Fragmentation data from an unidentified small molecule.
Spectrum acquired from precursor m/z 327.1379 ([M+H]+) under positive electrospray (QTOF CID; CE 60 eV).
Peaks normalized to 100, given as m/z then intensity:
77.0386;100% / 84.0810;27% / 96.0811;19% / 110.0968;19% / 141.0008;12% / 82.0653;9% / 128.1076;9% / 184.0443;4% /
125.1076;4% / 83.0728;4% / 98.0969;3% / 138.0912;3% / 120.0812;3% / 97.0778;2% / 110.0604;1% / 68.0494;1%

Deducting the [M+H]+ adduct from the precursor gives 327.1379 - 1.0073 = 326.1306 Da.
Tolerance 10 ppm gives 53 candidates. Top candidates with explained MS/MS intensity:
C14H20FN4O2P -0.5 ppm, 94%
C13H16F2N6O2 +1.1 ppm, 94%
C15H22N2O4S +1.8 ppm, 97%
C10H17F3N6O3 -2.5 ppm, 94%
C9H23N6O3PS +5.0 ppm, 97%
Candidate C15H22N2O4S preferred (+1.8 ppm, RDBE 6); candidates such as C9H23N6O3PS achieve the same coverage only with more heteroatom kinds.
Main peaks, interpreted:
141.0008 C6H5O2S+, loss of C9H18N2O2
110.0968 C7H12N+, loss of C8H11NO4S
96.0811 C6H10N+, loss of C9H13NO4S
84.0810 C5H10N+, loss of C10H13NO4S; tetrahydropyridinium (piperidine type)
77.0386 C6H5+, loss of C9H18N2O4S; phenyl
Everything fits COC(=O)C1CCCCN1CCNS(=O)(=O)c1ccccc1, a C15H22N2O4S molecule.
